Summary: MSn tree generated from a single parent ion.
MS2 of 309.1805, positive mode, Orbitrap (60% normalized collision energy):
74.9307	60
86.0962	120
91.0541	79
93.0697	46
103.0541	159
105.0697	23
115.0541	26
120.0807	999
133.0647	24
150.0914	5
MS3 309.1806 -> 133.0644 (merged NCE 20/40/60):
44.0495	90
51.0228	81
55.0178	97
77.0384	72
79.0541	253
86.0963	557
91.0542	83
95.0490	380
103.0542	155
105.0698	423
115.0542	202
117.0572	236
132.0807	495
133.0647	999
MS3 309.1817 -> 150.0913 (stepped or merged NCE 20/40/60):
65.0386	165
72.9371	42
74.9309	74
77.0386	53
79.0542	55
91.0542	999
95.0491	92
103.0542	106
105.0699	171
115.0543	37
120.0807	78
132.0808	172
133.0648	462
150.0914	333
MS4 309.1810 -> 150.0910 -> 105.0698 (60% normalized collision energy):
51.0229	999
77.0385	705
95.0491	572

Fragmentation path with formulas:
C16H25N2O4+ -(C7H16N2O3)-> C9H9O+
C16H25N2O4+ -(C7H13NO3)-> C9H12NO+ -(CH3NO)-> C8H9+
Adduct: [M+H]+
Formula: C16H24N2O4
Np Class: Amino acids and Peptides; Small peptides
Name: Bestatin
Smiles: c1ccccc1CC(N)C(O)C(=O)NC(CC(C)C)C(=O)O
Main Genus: Streptomyces
